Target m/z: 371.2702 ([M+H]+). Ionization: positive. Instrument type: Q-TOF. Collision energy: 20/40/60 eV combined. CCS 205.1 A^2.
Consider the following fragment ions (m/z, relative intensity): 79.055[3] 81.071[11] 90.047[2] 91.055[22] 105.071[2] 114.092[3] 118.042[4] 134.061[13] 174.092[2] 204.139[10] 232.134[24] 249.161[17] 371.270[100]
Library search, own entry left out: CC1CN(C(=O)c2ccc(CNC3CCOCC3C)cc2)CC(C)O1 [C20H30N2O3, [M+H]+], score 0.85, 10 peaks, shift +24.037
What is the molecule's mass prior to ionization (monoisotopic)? 370.2620
What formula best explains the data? C23H34N2O2
Parent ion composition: C23H35N2O2+
Translate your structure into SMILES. CC1CN(C(=O)c2ccc(CNC3CCCCC3C3CC3)cc2)CC(C)O1
